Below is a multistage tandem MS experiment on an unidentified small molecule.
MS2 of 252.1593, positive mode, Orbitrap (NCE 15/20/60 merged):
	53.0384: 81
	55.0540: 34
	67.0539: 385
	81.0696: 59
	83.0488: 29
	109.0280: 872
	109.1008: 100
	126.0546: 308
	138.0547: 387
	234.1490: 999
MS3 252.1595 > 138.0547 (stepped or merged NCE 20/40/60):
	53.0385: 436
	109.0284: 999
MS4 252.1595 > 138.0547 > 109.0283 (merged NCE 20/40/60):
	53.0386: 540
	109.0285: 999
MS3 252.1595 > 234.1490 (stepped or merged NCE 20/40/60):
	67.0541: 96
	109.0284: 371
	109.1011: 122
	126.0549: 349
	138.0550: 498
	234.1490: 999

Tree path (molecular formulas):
C14H22NO3+ -(C7H14O)-> C7H8NO2+ -(CH3N)-> C6H5O2+
C14H22NO3+ -(H2O)-> C14H20NO2+
adduct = [M+H]+
formula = C14H21NO3
smiles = Cc1ccc(C(=O)NCC2(O)CCCCCC2)o1
